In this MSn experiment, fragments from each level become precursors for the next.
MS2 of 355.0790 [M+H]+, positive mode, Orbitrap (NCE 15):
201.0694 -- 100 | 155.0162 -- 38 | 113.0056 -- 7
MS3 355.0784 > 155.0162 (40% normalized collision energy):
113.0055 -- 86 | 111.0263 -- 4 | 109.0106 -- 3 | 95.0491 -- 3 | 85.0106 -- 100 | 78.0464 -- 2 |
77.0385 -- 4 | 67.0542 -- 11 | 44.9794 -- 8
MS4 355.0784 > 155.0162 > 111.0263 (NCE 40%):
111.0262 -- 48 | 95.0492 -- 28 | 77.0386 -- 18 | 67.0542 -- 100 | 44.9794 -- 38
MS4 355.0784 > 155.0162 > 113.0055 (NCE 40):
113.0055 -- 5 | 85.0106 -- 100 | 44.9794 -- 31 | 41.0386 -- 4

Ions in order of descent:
C15H19N2O4S2+ -(C8H12N2O2S)-> C7H7O2S+ -(CO2)-> C6H7S+
C15H19N2O4S2+ -(C8H12N2O2S)-> C7H7O2S+ -(C2H2O)-> C5H5OS+
Formula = C15H18N2O4S2
Smiles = CN(C)c1cccc(S(=O)(=O)NC(CC(=O)O)c2cccs2)c1
